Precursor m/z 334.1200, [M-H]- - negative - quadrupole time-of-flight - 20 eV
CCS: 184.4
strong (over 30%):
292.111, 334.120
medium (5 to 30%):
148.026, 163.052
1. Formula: C19H17N3O3
2. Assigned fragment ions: 292.111 C17H14N3O2-; 163.052 C8H7N2O2-
3. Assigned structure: C(C)(=O)Nc1ccc(OC)cc1NC(=O)c1cccc2cccnc12
